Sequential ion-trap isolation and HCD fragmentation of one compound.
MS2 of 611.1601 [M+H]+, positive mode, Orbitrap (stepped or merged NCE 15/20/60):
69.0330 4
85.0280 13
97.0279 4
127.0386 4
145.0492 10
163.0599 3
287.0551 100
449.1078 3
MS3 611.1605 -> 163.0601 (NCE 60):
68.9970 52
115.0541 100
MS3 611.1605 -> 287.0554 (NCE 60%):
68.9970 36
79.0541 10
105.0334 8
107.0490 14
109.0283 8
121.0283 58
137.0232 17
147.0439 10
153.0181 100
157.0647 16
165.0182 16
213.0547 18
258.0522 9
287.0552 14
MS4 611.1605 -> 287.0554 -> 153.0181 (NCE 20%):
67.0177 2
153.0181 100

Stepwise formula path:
C27H31O16+ -(C21H20O11)-> C6H11O5+
C27H31O16+ -(C12H20O10)-> C15H11O6+ -(C8H6O2)-> C7H5O4+
Question: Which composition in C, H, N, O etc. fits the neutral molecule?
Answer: C27H30O16
Question: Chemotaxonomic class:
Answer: Phenylpropanoids and polyketides / Flavonoids
Question: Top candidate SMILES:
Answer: O=c1c(OC2OC(COC3OC(CO)C(O)C(O)C3O)C(O)C(O)C2O)c(-c2ccc(O)cc2)oc2cc(O)cc(O)c12
Question: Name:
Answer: Kaempferol 3-O-gentiobioside
